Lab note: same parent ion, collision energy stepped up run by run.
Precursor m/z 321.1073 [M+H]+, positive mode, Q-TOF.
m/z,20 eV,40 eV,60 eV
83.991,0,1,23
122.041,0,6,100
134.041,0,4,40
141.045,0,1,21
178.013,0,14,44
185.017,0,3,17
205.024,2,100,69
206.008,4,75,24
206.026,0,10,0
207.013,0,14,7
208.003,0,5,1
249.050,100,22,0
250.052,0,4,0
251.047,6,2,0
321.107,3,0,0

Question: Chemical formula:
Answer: C16H17FN2O2S
Question: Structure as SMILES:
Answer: CC1(C)COCCN1C(=O)c1csc(-c2ccccc2F)n1
